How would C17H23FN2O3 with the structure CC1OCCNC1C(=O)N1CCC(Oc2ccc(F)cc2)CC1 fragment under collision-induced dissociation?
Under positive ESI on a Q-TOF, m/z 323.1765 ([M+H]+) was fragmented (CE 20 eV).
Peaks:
# large [>30%]
100.0763 [C5H10NO+]	196.1138 [C11H15FNO+]	323.1774 [C17H24FN2O3+]
